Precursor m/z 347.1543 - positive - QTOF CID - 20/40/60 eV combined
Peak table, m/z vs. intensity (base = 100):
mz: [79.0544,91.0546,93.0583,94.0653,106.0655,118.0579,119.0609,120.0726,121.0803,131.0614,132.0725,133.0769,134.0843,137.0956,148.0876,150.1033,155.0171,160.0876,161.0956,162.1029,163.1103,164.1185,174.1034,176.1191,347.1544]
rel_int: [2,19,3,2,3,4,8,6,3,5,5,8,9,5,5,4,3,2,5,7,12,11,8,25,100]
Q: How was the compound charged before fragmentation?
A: [M+H]+
Q: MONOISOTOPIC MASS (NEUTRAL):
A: 346.1463
Q: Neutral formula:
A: C17H22N4O2S
Q: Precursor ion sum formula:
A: C17H23N4O2S+
Q: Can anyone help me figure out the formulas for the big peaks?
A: 176.1191 C10H14N3+, 164.1185 C9H14N3+, 134.0843 C8H10N2+, 119.0609 C7H7N2+, 91.0546 C7H7+
Q: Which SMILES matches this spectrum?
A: c1cccc(C)c1S(=O)(=O)N1CCCC1c1ccc(N(C)C)nn1
